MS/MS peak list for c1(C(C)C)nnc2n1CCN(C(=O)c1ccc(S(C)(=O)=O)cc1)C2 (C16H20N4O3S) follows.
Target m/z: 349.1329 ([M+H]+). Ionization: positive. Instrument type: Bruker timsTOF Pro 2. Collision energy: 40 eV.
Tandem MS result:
{"mz_values": [183.011,121.029,270.147,349.133,124.087,93.034,226.054],
 "intensity_values": [1000,521,135,118,44,35,25],
 "label": ["C8H7O3S+","","C15H18N4O+","C16H21N4O3S+","C6H10N3+","","C10H12NO3S+"]}
Collision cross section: 191.9
